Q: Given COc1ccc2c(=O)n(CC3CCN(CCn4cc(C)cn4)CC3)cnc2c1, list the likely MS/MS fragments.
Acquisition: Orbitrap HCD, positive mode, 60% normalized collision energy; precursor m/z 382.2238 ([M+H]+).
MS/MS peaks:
ProductMz:
55.0540; 56.0492; 79.0538; 81.0695; 82.0648; 95.0726; 109.0757; 122.0962; 124.1118; 159.0551; 177.0658; 206.1653
Height:
3; 8; 5; 12; 3; 5; 17; 5; 100; 3; 4; 6
assignment:
C4H7+; C3H6N+; C6H7+; C6H9+; C5H8N+; C6H9N+; C6H9N2+; C8H12N+; C8H14N+; C9H7N2O+; C9H9N2O2+; C12H20N3+
